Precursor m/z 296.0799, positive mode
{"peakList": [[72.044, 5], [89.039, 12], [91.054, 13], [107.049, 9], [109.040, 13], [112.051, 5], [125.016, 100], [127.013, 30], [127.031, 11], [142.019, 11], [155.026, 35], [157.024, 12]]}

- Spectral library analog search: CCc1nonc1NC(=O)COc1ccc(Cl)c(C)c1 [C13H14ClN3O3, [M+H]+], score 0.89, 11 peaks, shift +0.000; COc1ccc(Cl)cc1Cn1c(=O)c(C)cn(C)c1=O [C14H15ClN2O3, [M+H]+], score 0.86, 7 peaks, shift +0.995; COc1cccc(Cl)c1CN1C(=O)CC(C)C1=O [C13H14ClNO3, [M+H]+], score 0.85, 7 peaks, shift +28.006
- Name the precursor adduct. [M+H]+
- Neutral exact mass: 295.0724
- Proposed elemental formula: C13H14ClN3O3
- Assigned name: 2-(4-chloro-2-methylphenoxy)-N-(4-ethyl-1,2,5-oxadiazol-3-yl)acetamide
- Candidate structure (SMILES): Cc1cc(Cl)ccc1OCC(=O)Nc1nonc1CC
- Instrument: Bruker timsTOF Pro 2
- CE: 40 eV
- CCS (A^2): 166.6
